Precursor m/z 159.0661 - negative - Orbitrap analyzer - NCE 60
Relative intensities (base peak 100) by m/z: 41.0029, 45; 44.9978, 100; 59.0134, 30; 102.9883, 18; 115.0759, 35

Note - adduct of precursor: [M-H]-
MONOISOTOPIC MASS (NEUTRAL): 160.0736
Write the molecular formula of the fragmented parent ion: C7H11O4-
Precursor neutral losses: CO2 (carbon dioxide) to 115.0759
Q: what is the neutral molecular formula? C7H12O4
How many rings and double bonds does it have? 2
Best-matching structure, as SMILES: CC(C)(CC(=O)O)CC(=O)O
Any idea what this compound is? 3,3-DIMETHYLGLUTARIC ACID
